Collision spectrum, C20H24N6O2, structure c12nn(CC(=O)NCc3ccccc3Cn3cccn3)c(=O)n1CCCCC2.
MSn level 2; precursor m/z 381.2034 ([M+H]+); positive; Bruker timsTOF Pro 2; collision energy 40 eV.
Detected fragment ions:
strong (>30%): 166.0982
medium (5-30%): 93.0700 120.0811 171.0924
weak (<5%): 96.0808 121.0652 132.0811 313.1657
CCS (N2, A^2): 187.1
